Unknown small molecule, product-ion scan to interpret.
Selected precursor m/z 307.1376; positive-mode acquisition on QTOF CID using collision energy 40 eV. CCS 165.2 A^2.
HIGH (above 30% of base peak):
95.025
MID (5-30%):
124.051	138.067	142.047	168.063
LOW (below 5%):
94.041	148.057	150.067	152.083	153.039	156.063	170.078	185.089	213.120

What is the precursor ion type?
[M+H]+
Precursor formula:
C15H17F2N4O+
Product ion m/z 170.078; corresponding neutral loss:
C6H7N3O
What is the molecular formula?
C15H16F2N4O
Enter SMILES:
O=C(c1cc[nH]n1)N1CCCN(c2ccc(F)c(F)c2)CC1
